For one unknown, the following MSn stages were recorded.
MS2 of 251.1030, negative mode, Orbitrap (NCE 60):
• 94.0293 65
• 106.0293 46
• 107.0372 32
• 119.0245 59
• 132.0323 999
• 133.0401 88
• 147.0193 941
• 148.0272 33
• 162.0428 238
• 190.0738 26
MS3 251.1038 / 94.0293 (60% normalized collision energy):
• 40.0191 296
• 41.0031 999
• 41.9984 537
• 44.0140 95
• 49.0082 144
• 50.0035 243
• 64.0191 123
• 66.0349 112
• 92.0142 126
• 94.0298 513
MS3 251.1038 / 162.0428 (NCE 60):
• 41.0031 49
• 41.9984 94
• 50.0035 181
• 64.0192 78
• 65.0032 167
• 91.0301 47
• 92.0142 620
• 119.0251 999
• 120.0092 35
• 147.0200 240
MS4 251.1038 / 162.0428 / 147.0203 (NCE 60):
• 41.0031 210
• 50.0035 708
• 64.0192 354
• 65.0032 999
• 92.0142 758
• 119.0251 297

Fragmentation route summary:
C12H15N2O4-, minus C7H11NO3 gives C5H4NO-
C12H15N2O4-, minus C4H9O2 gives C8H6N2O2-, minus CH3 gives C7H3N2O2-
ADDUCT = [M-H]-
FORMULA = C12H16N2O4
SMILES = O=C(O)CN(CCC)C(=O)c1cccnc1OC
